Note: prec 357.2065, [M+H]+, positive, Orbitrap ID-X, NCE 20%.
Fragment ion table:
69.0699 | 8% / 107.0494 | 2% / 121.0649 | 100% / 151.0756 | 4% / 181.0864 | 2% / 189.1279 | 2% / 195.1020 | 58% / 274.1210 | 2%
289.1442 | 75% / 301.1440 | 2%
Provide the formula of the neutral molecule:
C22H28O4
Any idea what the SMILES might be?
COc1cc(CCc2ccc(OCC=C(C)C)cc2)cc(OC)c1OC
